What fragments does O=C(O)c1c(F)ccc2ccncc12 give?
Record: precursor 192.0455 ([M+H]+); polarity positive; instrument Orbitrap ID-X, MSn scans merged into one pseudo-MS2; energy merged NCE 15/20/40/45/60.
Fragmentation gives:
mz,intensity
75.023,7
91.054,7
101.038,4
116.049,3
119.049,10
121.045,14
128.049,2
148.055,60
172.039,3
192.045,100
